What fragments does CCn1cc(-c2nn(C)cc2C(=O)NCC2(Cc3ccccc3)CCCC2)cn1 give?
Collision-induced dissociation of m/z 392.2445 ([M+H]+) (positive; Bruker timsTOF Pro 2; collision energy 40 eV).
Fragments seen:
| m/z | rel. int. | ion |
|---|---|---|
| 91.055 | 99 | C7H7+ |
| 175.062 | 107 | C8H7N4O+ |
| 203.094 | 999 | C10H11N4O+ |
| 220.120 | 28 | C10H14N5O+ |
| 392.245 | 25 | C23H30N5O+ |
CCS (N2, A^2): 203.1
